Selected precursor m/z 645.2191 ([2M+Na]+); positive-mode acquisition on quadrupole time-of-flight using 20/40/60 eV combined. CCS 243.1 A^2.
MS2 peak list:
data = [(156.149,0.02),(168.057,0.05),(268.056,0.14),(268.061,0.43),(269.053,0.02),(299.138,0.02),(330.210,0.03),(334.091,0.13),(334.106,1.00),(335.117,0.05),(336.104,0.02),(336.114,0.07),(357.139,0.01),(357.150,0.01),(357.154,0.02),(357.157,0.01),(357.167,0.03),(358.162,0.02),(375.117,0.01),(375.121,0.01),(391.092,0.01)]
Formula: C18H17NO4
Fragments: 334.106 C18H17NNaO4+, 268.061 C15H10NO4+, 268.056 C13H11NNaO4+
Smiles: CCC(=O)Oc1cccc(N2C(=O)C3C4C=CC(C4)C3C2=O)c1
